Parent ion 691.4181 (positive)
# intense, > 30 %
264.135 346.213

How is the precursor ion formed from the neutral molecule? [2M+H]+
Monoisotopic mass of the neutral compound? 345.2052
Write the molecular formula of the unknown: C19H27N3O3
Assigned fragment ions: 346.213 C19H28N3O3+; 264.135 C13H18N3O3+
Inferred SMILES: CN1CCOC2CN(C(=O)c3ccnc(OC4CCCCC4)c3)CC21
Proper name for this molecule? 4-[(4aS,7aR)-4-methyl-octahydropyrrolo[3,4-b][1,4]oxazine-6-carbonyl]-2-(cyclohexyloxy)pyridine
MS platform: Bruker timsTOF Pro 2
Which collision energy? 40 eV
Collision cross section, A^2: 282.4
